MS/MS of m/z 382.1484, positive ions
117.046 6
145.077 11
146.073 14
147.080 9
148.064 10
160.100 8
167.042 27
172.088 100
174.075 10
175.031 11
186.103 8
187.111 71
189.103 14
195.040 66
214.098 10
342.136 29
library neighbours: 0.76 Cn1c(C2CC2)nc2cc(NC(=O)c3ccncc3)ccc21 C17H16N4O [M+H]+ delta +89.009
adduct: [M+H]+
formula: C20H17F2N5O
fragments: 342.136 C20H16N5O+, 175.031 C9H4FN2O+, 167.042 C8H5F2N2+
groups: amide, benzene ring, imidazole
smiles: c1(C(F)F)nc2cc(C(=O)Nc3ccc4c(c3)nc(C3CC3)n4C)ccc2[nH]1
instrument: Bruker timsTOF Pro 2
collision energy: 60 eV
ccs: 201.7
